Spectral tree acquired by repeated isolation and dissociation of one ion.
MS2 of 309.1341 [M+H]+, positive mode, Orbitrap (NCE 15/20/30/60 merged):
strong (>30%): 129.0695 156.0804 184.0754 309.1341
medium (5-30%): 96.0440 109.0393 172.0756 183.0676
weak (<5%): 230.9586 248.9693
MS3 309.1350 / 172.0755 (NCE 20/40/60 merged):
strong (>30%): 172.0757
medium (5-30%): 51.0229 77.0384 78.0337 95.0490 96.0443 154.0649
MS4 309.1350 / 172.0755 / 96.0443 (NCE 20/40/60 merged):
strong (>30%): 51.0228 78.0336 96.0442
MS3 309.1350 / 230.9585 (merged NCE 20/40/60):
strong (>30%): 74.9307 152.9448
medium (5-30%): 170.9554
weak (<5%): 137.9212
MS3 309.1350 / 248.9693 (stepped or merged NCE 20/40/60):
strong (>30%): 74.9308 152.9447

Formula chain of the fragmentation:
C17H17N4O2+, minus C6H7N3O gives C11H10NO+, minus C6H4 gives C5H6NO+
Molecular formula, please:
C17H16N4O2
Candidate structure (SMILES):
Cn1nccc1C(=O)NCc1cccnc1Oc1ccccc1
State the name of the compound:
1-METHYL-N-[(2-PHENOXYPYRIDIN-3-YL)METHYL]-1H-PYRAZOLE-5-CARBOXAMIDE
